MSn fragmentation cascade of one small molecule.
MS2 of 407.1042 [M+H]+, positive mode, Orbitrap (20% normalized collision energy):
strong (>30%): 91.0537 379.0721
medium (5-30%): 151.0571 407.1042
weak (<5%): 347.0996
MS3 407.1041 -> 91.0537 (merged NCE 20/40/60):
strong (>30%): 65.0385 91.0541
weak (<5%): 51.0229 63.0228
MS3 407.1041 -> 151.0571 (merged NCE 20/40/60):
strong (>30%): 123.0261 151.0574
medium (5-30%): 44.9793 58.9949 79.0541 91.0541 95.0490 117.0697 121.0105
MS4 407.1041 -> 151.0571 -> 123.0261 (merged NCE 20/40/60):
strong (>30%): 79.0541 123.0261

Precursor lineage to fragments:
C20H18F3N2O2S+ -(C13H11F3N2O2S)-> C7H7+
Formula	C20H17F3N2O2S
Smiles	CC[S+]([O-])c1nc(-c2cccc(OCc3ccccc3)c2)cc(C(F)(F)F)n1
Name	BETP
